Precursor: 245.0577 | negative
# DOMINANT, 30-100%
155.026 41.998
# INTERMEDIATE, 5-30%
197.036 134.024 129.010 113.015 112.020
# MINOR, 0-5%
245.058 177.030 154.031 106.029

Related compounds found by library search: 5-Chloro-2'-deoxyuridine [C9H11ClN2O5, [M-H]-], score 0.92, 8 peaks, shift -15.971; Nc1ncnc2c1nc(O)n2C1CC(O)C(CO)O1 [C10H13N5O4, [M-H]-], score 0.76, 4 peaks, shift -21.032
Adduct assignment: [M-H]-
Candidate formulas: C7H13F3N2O2S (0.0 ppm), C9H11FN2O5 (-0.9 ppm), C12H10N2O4 (+3.7 ppm); 14 CHNOPSFCl formulas within 5 ppm
Which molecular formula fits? C9H11FN2O5
Can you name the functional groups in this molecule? alcohol; pyrimidine; aryl fluoride
Give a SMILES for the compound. O=c1[nH]c(=O)n(C2CC(O)C(CO)O2)cc1F
Identity: floxuridine
Instrument: Orbitrap ID-X
CE: NCE 30
